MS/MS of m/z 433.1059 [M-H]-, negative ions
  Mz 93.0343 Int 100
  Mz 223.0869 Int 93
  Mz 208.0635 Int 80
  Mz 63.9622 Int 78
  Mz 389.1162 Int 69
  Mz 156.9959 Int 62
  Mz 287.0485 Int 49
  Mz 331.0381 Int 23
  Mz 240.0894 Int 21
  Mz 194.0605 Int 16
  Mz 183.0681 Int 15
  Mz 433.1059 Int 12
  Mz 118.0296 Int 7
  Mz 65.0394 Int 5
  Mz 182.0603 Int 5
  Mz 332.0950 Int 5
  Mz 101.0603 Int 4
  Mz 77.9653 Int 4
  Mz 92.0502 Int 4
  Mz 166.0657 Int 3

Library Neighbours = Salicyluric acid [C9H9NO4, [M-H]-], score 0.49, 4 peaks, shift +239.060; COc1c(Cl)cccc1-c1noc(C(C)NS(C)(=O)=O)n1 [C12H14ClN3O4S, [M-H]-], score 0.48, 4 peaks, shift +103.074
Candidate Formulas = C13H20Cl2F4N8 (+1.8 ppm), C20H22N2O7S (-3.7 ppm), C20H28ClFO3S2 (-4.8 ppm); 139 CHNOPSFCl formulas within 5 ppm
Formula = C20H22N2O7S
Fragments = 389.1162 C19H21N2O5S-; 331.0381 C15H11N2O5S-; 287.0485 C14H11N2O3S-; 156.9959 C6H5O3S-; 118.0296 C7H4NO-; 93.0343 C6H5O-; 65.0394 C5H5-; 63.9622 O2S-
Neutral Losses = CO2 (carbon dioxide) to 389.1162
Groups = carboxylic acid; ester; amide; aniline nitrogen; sulfonamide; benzene ring
Smiles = CC(C)(C)C(=O)Oc1ccc(S(=O)(=O)Nc2ccccc2C(=O)NCC(=O)O)cc1
Name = Sivelestat
Instrument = Orbitrap ID-X, MSn scans merged into one pseudo-MS2
Collision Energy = merged NCE 20/30/40/60
